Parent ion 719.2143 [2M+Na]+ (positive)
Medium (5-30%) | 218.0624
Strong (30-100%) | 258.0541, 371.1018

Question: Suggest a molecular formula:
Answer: C17H17FN2O5
Question: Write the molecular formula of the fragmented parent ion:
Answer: C34H34F2N4NaO10+
Question: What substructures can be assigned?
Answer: carboxylic acid; amide; benzene ring; morpholine; aryl fluoride
Question: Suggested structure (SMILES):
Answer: O=C(O)C1COCCN1C(=O)CCc1ncc(-c2ccc(F)cc2)o1
Question: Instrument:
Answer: Bruker timsTOF Pro 2
Question: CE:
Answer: 60 eV
Question: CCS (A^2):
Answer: 258.9
